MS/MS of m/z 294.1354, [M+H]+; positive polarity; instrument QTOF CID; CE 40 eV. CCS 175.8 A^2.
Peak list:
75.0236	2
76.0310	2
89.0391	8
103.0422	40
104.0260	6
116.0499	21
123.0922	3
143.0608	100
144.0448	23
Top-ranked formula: C16H15N5O. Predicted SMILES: CCN(C(=O)c1ccc(-n2ccnn2)cc1)c1ccncc1. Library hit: N-ethyl-N-(pyridin-4-yl)-4-(1H-1,2,3-triazol-1-yl)benzamide.
